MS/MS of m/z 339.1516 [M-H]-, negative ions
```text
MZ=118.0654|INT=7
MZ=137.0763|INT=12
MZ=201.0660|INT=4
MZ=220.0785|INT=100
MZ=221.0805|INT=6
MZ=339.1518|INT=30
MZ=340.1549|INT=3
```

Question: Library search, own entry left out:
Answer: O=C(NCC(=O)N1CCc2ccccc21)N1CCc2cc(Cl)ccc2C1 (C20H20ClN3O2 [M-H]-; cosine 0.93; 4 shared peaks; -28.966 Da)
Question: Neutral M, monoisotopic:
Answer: 340.1587
Question: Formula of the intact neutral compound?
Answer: C20H21FN2O2
Question: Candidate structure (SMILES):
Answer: c1ccc2c(c1)N(C(=O)CNC(=O)C(C)(C)c1cccc(F)c1)CC2
Question: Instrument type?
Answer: Bruker timsTOF Pro 2
Question: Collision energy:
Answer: 20 eV
Question: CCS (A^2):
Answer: 182.0
